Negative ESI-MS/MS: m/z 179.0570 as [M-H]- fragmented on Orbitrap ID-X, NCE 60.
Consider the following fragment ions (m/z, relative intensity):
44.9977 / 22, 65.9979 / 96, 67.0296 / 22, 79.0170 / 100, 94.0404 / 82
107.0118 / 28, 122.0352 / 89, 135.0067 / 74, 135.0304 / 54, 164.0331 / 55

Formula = C7H8N4O2
Precursor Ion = C7H7N4O2-
Np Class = Alkaloids > Pseudoalkaloids
Groups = imidazole, pyrimidine
Smiles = Cn1c(=O)c2[nH]cnc2n(C)c1=O
Name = theophylline
Reported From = Paullinia cupana, Ilex paraguariensis and others
